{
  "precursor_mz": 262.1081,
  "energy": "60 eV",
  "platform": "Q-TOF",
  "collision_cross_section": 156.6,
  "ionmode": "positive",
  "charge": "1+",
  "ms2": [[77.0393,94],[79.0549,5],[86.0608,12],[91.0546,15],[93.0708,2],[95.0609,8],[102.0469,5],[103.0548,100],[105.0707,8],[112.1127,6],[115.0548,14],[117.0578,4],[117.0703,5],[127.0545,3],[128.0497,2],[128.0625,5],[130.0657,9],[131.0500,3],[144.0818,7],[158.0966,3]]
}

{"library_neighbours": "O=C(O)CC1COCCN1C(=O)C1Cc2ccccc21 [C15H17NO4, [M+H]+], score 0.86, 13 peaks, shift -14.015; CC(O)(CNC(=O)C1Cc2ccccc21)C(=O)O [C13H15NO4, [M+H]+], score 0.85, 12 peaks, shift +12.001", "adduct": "[M+H]+", "formula": "C14H15NO4", "diagnostic_ions": "91.0546 = benzyl/tropylium; 77.0393 = phenyl", "rdbe": "8", "smiles": "O=C(O)C1COCCN1C(=O)C1Cc2ccccc21"}
